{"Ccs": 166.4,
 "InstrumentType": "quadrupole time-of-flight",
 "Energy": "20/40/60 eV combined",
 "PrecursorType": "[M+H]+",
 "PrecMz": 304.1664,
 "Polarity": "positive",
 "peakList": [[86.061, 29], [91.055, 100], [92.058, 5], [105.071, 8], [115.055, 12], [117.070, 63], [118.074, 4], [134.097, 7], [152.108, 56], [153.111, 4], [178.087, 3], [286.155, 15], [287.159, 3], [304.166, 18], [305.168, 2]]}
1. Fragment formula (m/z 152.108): C9H14NO+
2. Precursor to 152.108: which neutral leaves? C7H8N2O2
3. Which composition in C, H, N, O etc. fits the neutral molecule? C16H21N3O3
4. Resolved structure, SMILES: CCc1onc(C)c1NC(=O)NC(CO)Cc1ccccc1
